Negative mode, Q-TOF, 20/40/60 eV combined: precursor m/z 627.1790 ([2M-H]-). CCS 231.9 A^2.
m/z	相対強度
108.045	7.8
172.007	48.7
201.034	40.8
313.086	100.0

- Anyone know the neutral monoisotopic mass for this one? 314.0936
- Best-fit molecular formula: C13H18N2O5S
- Determine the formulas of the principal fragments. 313.086 C13H17N2O5S-, 201.034 C7H9N2O3S-, 172.007 C6H6NO3S-, 108.045 C6H6NO-
- Resolved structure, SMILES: c1c(OC)cncc1S(=O)(=O)N(C)C1(C(=O)O)CCCC1
